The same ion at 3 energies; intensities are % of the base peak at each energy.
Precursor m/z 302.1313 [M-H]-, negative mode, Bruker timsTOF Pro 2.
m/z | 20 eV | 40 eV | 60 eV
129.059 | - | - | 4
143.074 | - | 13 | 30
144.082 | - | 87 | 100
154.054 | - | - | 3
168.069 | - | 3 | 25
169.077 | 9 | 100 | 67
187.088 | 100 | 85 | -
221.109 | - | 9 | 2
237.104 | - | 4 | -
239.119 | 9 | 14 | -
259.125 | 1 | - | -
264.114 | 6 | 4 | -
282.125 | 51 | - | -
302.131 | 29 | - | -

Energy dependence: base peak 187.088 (C11H11N2O-) at low CE -> 144.082 (C10H10N-) at high CE.
Fragments	282.125 C16H16N3O2-; 239.119 C15H15N2O-; 187.088 C11H11N2O-; 169.077 C11H9N2-; 168.069 C11H8N2-; 144.082 C10H10N-; 143.074 C10H9N-
Formula	C16H18FN3O2
Smiles	Cc1cc(C)c2cc(C(=O)N3CC(F)CC3C(N)=O)[nH]c2c1
